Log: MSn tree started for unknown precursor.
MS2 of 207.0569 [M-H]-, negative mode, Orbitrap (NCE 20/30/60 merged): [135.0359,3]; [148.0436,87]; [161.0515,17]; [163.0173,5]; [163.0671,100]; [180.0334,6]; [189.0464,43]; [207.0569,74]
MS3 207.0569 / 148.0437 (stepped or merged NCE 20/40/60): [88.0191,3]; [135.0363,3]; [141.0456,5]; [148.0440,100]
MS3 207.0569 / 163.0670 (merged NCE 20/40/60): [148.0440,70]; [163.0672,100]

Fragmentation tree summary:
C10H8FN2O2-, minus C2H3O2 gives C8H5FN2-
C10H8FN2O2-, minus CO2 gives C9H8FN2-
{"formula": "C10H9FN2O2", "smiles": "O=C(O)CCc1nc2c(F)cccc2[nH]1"}
